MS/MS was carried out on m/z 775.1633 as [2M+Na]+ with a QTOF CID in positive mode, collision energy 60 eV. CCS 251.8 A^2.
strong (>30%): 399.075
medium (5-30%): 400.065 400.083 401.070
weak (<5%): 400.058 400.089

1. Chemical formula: C19H15F3N2OS
2. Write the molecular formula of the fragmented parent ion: C38H30F6N4NaO2S2+
